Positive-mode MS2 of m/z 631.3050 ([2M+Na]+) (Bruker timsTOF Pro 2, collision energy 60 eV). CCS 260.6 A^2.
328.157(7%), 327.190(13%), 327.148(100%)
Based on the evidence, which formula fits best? C17H21FN2O2. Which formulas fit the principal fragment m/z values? 327.148 C17H21FN2NaO2+.
